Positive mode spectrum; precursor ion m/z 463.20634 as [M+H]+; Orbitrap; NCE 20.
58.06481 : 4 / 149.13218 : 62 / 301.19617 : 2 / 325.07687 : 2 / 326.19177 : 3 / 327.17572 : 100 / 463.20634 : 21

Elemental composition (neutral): C24H31FN2O4S
Structure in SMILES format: O=C(NS(=O)(=O)N1CCC1)c1cc(C2CC2)c(OCC23CC4CC(CC(C4)C2)C3)cc1F
